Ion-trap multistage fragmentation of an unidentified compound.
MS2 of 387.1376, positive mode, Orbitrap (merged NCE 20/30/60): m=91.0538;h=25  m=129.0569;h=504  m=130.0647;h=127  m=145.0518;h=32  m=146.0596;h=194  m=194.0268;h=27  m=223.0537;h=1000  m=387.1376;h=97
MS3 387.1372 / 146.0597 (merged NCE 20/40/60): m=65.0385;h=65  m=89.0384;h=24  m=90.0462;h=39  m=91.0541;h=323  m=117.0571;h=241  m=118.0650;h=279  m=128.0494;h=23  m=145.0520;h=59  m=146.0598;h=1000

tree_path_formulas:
C20H23N2O4S+, minus C11H15NO3S gives C9H8NO+
1. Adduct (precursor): [M+H]+
2. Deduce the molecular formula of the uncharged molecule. C20H22N2O4S
3. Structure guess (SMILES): CCOc1ccc(C(CO)N(C)S(=O)(=O)c2cccc3cnccc23)cc1
